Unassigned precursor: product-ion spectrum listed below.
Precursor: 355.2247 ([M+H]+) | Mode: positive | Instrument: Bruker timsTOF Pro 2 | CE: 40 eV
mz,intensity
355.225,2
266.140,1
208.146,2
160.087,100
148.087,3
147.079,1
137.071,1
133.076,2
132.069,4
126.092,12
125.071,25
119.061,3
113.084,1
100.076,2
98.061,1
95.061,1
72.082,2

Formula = C19H26N6O
Smiles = CCN1CCOC(CNc2nc3ccccc3n2C)C1c1ccnn1C
